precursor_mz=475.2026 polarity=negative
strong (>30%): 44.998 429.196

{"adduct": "[M+HCOO]-", "formula": "C22H30N4O3S", "fragments": "429.196 C22H29N4O3S-", "neutral_losses": "CH2O2 (formic acid from the adduct) to 429.196", "smiles": "Cc1ccc(C(CN2CCOCC2)NC(=O)C(=O)NCCc2sc(C)nc2C)cc1", "instrument": "Orbitrap ID-X", "collision_energy": "15% (normalized)"}
